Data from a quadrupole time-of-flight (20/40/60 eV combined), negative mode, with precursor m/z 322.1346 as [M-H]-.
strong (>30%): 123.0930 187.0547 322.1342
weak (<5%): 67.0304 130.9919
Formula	C14H21N5O2S
Fragments	187.0547 C7H11N2O2S-; 123.0930 C7H11N2-
Name	1-tert-butyl-N-(3-cyclopropyl-4-methyl-1H-pyrazol-5-yl)-1H-pyrazole-4-sulfonamide
Smiles	Cc1c(C2CC2)n[nH]c1NS(=O)(=O)c1cnn(C(C)(C)C)c1
